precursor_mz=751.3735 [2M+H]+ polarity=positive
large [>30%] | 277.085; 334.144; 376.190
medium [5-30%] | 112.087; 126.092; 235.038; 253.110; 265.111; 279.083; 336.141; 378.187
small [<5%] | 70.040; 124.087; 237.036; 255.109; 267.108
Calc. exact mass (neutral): 375.1826. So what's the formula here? C19H26ClN5O. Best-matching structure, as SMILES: CC1CCCCN1C(=O)c1ccc(NCc2ncnn2C(C)C)cc1Cl. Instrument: Bruker timsTOF Pro 2. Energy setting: 60 eV. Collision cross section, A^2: 276.5.
